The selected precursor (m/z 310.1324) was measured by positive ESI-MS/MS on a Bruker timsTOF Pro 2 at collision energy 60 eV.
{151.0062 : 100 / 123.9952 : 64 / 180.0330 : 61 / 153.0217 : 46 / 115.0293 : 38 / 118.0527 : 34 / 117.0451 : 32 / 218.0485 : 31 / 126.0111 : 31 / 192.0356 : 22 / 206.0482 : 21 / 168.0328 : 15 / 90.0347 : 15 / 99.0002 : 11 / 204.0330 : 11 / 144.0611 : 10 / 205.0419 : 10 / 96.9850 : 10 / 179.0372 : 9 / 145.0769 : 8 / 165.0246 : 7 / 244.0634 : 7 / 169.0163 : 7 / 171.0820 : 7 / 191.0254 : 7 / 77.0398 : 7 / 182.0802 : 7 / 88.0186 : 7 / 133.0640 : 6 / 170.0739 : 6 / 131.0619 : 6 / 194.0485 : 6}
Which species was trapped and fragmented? [M+H]+. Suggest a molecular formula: C15H20ClN3O2. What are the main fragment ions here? 180.0330 C8H7ClN3+, 151.0062 C7H4ClN2+, 123.9952 C6H3ClN+. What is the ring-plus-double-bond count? 7. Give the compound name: 5-chloro-2-[6-(methoxymethyl)-2,2-dimethylmorpholin-4-yl]-4-methylpyridine-3-carbonitrile. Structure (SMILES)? c1nc(N2CC(COC)OC(C)(C)C2)c(C#N)c(C)c1Cl.
